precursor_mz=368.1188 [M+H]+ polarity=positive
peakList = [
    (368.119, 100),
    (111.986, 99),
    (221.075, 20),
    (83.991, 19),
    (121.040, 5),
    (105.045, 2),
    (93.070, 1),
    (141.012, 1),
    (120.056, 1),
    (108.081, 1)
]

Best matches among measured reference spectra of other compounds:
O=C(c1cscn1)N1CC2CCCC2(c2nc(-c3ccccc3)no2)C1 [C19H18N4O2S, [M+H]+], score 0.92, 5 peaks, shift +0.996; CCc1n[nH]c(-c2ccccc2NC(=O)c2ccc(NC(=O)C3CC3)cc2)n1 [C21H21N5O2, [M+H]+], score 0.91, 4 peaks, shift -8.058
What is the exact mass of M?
367.1103
Formula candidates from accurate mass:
C26H13N3 (+1.6 ppm), C18H17N5O2S (+3.3 ppm), C8H21ClF2N7O3P (+4.1 ppm), C22H19ClFNO (-6.5 ppm); 108 CHNOPSFCl formulas within 10 ppm
Proposed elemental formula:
C18H17N5O2S
Exercise: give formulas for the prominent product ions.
221.075 C11H13N2OS+, 111.986 C4H2NOS+, 83.991 C3H2NS+
Proposed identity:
3-{5-[(3aS,6aS)-2-(1,2-thiazole-3-carbonyl)-octahydrocyclopenta[c]pyrrol-3a-yl]-1,2,4-oxadiazol-3-yl}pyridine
Best-matching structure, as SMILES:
O=C(c1ccsn1)N1CC2CCCC2(c2nc(-c3cccnc3)no2)C1
MS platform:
Bruker timsTOF Pro 2
CE:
20/40/60 eV combined
Collision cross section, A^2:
183.9
